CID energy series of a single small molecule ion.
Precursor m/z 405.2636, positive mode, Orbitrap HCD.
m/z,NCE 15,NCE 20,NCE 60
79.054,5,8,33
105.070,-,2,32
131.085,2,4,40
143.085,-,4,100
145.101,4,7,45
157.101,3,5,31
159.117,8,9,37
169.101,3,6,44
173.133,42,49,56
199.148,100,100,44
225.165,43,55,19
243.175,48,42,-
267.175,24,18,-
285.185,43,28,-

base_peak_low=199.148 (C15H19+); base_peak_high=143.085 (C11H11+)
1. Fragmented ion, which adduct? [M+H]+
2. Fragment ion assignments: 285.185 C19H25O2+; 267.175 C19H23O+; 243.175 C17H23O+; 225.165 C17H21+; 199.148 C15H19+; 173.133 C13H17+; 169.101 C13H13+; 159.117 C12H15+
3. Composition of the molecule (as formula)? C24H36O5
4. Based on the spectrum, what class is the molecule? Lactones / Delta valerolactones
5. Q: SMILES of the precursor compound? CCC(C)C(=O)OC1CC(C)C=C2C=CC(C)C(CCC3CC(O)CC(=O)O3)C21
6. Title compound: lovastatin
7. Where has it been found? Aspergillus terreus, Monascus ruber and 3 more
